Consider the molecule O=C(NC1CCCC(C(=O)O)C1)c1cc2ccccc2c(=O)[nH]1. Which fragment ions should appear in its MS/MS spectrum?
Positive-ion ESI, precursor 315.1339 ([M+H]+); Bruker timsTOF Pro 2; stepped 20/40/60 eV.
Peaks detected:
81.0699; 63 = C6H9+ | 89.0385; 361 = C7H5+ | 117.0340; 66 | 144.0449; 999 = C9H6NO+ | 172.0400; 406 = C10H6NO2+ | 279.1132; 234 = C17H15N2O2+ | 297.1240; 125 = C17H17N2O3+ | 315.1342; 386 = C17H19N2O4+
CCS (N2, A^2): 171.7
